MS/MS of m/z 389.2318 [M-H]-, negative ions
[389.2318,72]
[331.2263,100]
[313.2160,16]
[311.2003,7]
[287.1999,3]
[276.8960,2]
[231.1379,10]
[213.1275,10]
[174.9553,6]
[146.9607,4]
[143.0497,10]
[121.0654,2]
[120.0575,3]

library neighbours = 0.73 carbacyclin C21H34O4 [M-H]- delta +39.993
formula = C23H34O5
class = Benzenoids > Benzene and substituted derivatives > Phenoxyacetic acid derivatives
groups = carboxylic acid, alcohol, benzene ring
smiles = CCCCCC(O)CCC1C(O)CC2Cc3c(cccc3OCC(=O)O)CC21
name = Treprostinil
instrument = Orbitrap ID-X
collision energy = merged NCE 20/30/45/60
